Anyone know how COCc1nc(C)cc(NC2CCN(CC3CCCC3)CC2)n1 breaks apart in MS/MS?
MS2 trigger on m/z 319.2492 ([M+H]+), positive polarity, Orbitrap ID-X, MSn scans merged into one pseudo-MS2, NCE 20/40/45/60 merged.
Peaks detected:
319.2494	999	C18H31N4O+
220.1446	84	C12H18N3O+
192.1131	34	C10H14N3O+
166.1590	672	C11H20N+
164.1434	94	C11H18N+
154.0974	43	C7H12N3O+
98.0963	514	C6H12N+
84.0806	150	C5H10N+
83.0853	102	C6H11+
82.0650	31	C5H8N+
81.0698	58	C6H9+
79.0541	27	C6H7+
70.0650	84	C4H8N+
56.0493	80	C3H6N+
55.0541	315	C4H7+
44.0494	33	C2H6N+
42.0338	23	C2H4N+
